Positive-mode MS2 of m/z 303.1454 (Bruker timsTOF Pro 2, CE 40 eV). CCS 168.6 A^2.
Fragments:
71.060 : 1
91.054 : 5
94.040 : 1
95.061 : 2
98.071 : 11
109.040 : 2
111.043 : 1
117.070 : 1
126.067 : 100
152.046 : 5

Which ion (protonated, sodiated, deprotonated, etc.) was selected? [M+H]+. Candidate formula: C15H18N4O3. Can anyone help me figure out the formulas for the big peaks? 152.046 C6H6N3O2+; 126.067 C5H8N3O+; 98.071 C4H8N3+. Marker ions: 91.054 = benzyl/tropylium. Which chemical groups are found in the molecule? alcohol, urea, benzene ring. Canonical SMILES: c1ccc(CC(CO)NC(=O)Nc2nccn(C)c2=O)cc1.
